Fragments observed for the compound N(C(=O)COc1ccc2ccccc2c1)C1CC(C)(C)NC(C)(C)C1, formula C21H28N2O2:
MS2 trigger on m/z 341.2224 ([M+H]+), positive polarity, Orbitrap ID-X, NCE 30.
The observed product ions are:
Product m/z|abundance|Annotation
58.065|75|C3H8N+
84.081|32|C5H10N+
96.081|12|C6H10N+
123.117|73|C9H15+
140.143|4|C9H18N+
157.065|5|C11H9O+
185.060|3|C12H9O2+
202.086|5|C12H12NO2+
268.133|100|C17H18NO2+
324.195|10|C21H26NO2+
341.222|43|C21H29N2O2+
